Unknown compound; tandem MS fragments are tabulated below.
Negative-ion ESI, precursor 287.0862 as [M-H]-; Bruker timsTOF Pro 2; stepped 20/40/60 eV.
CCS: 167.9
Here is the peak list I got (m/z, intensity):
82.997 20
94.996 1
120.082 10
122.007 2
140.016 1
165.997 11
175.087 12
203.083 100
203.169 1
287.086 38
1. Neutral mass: 288.0932
2. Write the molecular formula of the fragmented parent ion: C15H15N2O2S-
3. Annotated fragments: 203.083 C11H11N2O2-, 175.087 C10H11N2O-, 165.997 C7H4NO2S-, 120.082 C8H10N-, 82.997 C4H3S-
4. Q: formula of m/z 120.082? C8H10N-
5. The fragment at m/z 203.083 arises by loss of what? C4H4S
6. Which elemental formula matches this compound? C15H16N2O2S
7. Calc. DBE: 9
8. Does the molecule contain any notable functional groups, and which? amide; benzene ring; thiophene
9. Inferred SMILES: CCc1ccccc1NC(=O)CNC(=O)c1cccs1
